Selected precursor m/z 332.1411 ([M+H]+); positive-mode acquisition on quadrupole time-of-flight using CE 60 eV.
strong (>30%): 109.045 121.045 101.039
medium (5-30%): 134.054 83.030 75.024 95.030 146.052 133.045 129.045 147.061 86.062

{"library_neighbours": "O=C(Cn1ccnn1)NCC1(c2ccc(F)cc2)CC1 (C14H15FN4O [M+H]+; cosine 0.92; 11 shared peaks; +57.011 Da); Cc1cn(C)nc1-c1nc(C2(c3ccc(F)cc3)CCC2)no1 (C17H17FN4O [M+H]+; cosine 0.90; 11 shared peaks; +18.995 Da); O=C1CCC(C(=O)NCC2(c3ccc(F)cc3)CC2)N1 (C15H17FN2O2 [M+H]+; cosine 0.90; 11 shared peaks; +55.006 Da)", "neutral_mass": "331.1332", "formula": "C17H18FN3O3", "diagnostic_ions": "109.045 = fluorobenzyl", "rdbe": "10", "name": "rac-(2R,5S)-5-{3-[1-(4-fluorophenyl)cyclobutyl]-1,2,4-oxadiazol-5-yl}oxolane-2-carboxamide", "smiles": "c1(F)ccc(C2(c3noc(C4CCC(C(N)=O)O4)n3)CCC2)cc1"}
